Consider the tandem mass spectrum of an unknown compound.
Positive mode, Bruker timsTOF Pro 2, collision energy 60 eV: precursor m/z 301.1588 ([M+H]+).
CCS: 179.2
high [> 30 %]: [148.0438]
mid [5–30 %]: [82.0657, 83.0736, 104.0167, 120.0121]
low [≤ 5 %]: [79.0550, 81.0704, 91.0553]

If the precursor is [M+H]+, then M = 301.1588 - 1.0073 = 300.1515 Da.
Within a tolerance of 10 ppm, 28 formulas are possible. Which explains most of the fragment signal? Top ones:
C12H18F2N6O +1.7 ppm, 100%
C14H24N2O3S +2.5 ppm, 100%
C10H23F2N4O2P -3.8 ppm, 97%
C12H21FN6S -5.7 ppm, 100%
C8H25N6O2PS +6.0 ppm, 97%
C14H24N2O3S or C12H18F2N6O? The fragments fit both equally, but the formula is C14H24N2O3S (+2.5 ppm, RDBE 4).
Reading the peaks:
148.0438 C5H10NO2S+, loss of C9H15NO
120.0121 C3H6NO2S+, loss of C11H19NO
104.0167 C3H6NOS+, loss of C11H19NO2
83.0736 C5H9N+, loss of C9H16NO3S
82.0657 C5H8N+, loss of C9H17NO3S
Conclusion: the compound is C1CS(=O)(=O)CCN1CC(=O)NCC1(C2CC2)CCC1, formula C14H24N2O3S.
